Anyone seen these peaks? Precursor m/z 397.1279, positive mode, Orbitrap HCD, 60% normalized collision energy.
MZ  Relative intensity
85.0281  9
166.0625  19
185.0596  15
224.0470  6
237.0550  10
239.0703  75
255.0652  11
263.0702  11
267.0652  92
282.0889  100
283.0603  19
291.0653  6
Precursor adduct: [M+H-H2O]+. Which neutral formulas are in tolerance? C15H23Cl2F3N6 (-0.4 ppm), C22H22O8 (-0.7 ppm), C23H26O3S2 (-2.8 ppm); 101 CHNOPSFCl formulas within 5 ppm. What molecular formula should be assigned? C22H22O8. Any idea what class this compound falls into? Lignans, neolignans and related compounds > Lignan lactones > Podophyllotoxins. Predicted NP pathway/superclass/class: Shikimates and Phenylpropanoids; Lignans. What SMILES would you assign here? c12cc3c(cc1OCO2)C(O)C1COC(=O)C1C3c1cc(OC)c(OC)c(OC)c1. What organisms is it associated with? Sinopodophyllum hexandrum, Podophyllum peltatum, Dysosma pleiantha, among others.
